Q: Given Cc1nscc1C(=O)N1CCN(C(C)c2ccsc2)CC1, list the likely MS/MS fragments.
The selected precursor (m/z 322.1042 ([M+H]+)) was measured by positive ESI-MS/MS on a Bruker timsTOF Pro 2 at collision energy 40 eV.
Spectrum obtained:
Intense: 111.027, 126.001. Moderate: 77.039, 113.022. Faint: 67.054, 127.997.
